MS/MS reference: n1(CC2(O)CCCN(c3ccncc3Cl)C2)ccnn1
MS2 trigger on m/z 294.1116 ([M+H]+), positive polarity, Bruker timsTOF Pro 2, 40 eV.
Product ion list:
- MODERATE, 5-30%: 113.0034 167.0379 [C8H8ClN2+] 156.0454 [C10H6NO+] 129.0224 [C5H6ClN2+] 211.0645 [C10H12ClN2O+] 140.0269 [C7H7ClN+] 133.0764 [C8H9N2+]
- INTENSE, above 30% of base peak: 141.0222 [C6H6ClN2+] 209.0842 [C11H14ClN2+] 155.0377 [C7H8ClN2+] 191.1186 [C11H15N2O+]
Ion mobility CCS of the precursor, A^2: 160.5
